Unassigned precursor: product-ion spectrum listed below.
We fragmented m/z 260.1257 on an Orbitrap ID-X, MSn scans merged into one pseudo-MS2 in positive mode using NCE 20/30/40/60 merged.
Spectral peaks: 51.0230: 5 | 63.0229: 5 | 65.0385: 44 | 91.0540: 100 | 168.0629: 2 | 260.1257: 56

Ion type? [M+H]+. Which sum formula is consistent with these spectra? C13H16F3NO. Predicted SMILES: N1(Cc2ccccc2)CC(CO)C(C(F)(F)F)C1.
